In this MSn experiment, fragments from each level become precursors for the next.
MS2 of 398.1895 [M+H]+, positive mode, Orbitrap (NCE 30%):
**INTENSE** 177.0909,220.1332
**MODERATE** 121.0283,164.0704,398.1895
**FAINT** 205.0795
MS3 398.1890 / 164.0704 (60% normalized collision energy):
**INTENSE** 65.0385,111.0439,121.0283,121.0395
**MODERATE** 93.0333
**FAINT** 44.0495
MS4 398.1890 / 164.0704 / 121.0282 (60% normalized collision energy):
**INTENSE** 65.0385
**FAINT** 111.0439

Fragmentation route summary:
C22H28N3O2S+, minus C13H18N2S gives C9H10NO2+, minus C2H5N gives C7H5O2+
{"formula": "C22H27N3O2S", "smiles": "CCCCOc1ccc(C(=O)NCCn2nc(C)c(-c3ccsc3)c2C)cc1"}
